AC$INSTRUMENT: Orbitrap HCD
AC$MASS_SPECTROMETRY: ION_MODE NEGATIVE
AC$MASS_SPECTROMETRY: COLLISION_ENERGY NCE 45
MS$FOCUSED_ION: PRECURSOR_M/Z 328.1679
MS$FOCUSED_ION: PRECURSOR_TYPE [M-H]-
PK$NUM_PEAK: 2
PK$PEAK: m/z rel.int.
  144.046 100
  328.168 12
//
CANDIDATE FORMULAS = C17H28ClNO3 (-1.8 ppm), C12H25F2N3O5 (-3.2 ppm), C18H23N3O3 (+3.8 ppm), C16H25F2N3S (+4.4 ppm), C18H23F4N (-4.5 ppm); 18 CHNOPSFCl formulas within 5 ppm
FORMULA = C18H23N3O3
SMILES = c1(C(=O)NCCCCN2CCOCC2)cc(=O)c2ccccc2[nH]1
